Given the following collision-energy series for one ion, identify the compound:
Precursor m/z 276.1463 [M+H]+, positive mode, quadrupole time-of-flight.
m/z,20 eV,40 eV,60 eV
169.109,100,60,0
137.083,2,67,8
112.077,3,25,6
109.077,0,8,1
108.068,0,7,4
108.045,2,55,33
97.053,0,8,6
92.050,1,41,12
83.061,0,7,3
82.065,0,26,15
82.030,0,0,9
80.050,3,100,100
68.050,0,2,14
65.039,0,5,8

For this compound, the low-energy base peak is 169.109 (C7H13N4O+) and the high-energy base peak is 80.050 (C5H6N+).
Q: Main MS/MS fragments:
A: 169.109 C7H13N4O+; 137.083 C6H9N4+; 112.077 C6H10NO+; 108.045 C6H6NO+; 92.050 C6H6N+; 82.065 C5H8N+; 80.050 C5H6N+; 68.050 C4H6N+
Q: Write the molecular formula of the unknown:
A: C13H17N5O2
Q: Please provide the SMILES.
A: COC1CN(C(=O)c2[nH]ccc2C)CC1c1c[nH]nn1
